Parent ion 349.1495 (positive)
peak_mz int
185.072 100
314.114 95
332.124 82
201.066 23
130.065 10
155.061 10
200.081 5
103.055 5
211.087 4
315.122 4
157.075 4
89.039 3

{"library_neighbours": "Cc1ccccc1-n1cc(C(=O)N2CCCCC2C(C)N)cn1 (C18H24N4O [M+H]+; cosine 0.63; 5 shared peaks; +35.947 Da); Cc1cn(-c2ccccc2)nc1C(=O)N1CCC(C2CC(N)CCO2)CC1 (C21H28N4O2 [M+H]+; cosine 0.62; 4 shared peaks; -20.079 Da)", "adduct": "[M+NH4]+", "formula": "C16H17N3O5", "groups": "carboxylic acid; amide; benzene ring; pyrazole", "smiles": "O=C(O)c1ccn(-c2cccc(CNC(=O)C3COCCO3)c2)n1", "name": "1-(3-{[(1,4-dioxan-2-yl)formamido]methyl}phenyl)-1H-pyrazole-3-carboxylic acid", "instrument": "Bruker timsTOF Pro 2", "collision_energy": "20/40/60 eV combined", "ccs": "256.3"}
